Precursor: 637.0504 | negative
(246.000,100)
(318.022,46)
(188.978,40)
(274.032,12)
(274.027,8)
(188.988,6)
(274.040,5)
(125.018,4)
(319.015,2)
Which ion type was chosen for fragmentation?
[2M-H]-
Monoisotopic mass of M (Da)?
319.0281
What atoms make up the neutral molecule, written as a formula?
C12H14ClNO5S
Any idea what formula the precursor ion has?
C24H27Cl2N2O10S2-
Can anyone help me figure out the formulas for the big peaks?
318.022 C12H13ClNO5S-, 274.032 C11H13ClNO3S-, 246.000 C9H9ClNO3S-, 188.978 C7H6ClO2S-
Inferred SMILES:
Cc1c(Cl)cc(S(=O)(=O)N2CCC2CO)cc1C(=O)O
Instrument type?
Bruker timsTOF Pro 2
Which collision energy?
40 eV
Collision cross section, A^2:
225.0
